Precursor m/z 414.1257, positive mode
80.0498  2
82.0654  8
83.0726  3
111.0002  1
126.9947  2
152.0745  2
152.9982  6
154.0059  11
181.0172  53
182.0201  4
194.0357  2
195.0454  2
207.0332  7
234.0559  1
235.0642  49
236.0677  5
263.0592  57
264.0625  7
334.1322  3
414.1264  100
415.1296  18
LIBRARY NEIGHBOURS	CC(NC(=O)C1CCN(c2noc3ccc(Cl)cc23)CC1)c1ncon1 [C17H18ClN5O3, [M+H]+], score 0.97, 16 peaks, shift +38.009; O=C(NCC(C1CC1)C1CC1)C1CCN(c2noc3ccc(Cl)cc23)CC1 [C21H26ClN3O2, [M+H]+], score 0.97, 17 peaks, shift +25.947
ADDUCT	[M+H]+
FORMULA	C18H24ClN3O4S
SMILES	CC(C)(CNC(=O)C1CCN(c2noc3ccc(Cl)cc23)CC1)S(C)(=O)=O
INSTRUMENT	Bruker timsTOF Pro 2
COLLISION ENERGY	20/40/60 eV combined
CCS	188.9
